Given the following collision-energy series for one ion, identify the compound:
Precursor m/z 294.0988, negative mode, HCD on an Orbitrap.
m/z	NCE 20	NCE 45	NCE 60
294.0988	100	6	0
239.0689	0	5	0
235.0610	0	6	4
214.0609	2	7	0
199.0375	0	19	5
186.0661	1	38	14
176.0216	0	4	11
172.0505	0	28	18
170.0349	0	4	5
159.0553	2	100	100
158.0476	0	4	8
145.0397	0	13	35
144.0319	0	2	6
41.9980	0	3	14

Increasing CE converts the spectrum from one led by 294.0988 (C15H12N5O2-) to one led by 159.0553 (C9H7N2O-).
How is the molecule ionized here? [M-H]-. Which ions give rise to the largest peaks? 199.0375 C10H5N3O2-, 186.0661 C10H8N3O-, 172.0505 C9H6N3O-, 159.0553 C9H7N2O-, 145.0397 C8H5N2O-, 41.9980 CNO-. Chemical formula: C15H13N5O2. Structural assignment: CN(Cc1nc(=O)c2ccccc2[nH]1)C(=O)c1cnccn1.
